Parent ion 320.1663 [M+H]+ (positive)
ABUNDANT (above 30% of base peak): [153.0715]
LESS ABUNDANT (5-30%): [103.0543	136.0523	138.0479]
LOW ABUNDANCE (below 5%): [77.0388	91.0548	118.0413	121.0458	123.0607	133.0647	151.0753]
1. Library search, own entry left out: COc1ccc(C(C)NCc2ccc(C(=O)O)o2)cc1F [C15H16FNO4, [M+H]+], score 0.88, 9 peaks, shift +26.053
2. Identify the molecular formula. C18H22FNO3
3. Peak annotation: 153.0715 C9H10FO+, 138.0479 C8H7FO+, 136.0523 C8H8O2+, 133.0647 C9H9O+, 123.0607 C8H8F+, 103.0543 C8H7+
4. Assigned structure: COc1ccc(C(C)NCc2cccc(OC)c2OC)c(F)c1
5. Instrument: Bruker timsTOF Pro 2
6. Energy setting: 40 eV
7. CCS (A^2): 175.1
